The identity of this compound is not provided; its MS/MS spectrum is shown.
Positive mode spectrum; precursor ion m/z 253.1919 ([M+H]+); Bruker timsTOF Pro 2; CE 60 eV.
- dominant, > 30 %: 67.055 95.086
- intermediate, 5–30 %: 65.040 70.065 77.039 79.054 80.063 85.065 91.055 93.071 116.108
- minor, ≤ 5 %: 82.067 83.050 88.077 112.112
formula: C14H24N2O2
groups: urea
smiles: N(C)(C(=O)NC12CCC(CC1)C2)C1CCOCC1
